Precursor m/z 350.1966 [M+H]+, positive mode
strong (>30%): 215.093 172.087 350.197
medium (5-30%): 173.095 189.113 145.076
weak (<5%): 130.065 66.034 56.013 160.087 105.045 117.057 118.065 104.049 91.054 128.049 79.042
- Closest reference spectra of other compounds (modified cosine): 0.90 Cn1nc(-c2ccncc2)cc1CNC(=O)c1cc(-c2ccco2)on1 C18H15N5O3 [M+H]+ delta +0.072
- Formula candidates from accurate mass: C20H31NS2 (-1.3 ppm), C17H29F2NO2S (+1.8 ppm), C20H23N5O (-2.7 ppm); 15 CHNOPSFCl formulas within 5 ppm
- Formula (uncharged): C20H23N5O
- What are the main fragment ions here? 215.093 C11H11N4O+; 189.113 C10H13N4+; 173.095 C10H11N3+; 172.087 C10H10N3+; 66.034 C4H4N+
- Structural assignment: Cn1nc(-c2cccnc2)cc1CNC(=O)NCCCc1ccccc1
- Which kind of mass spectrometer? Orbitrap ID-X, MSn scans merged into one pseudo-MS2
- Which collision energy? NCE 20/40/45/60 merged
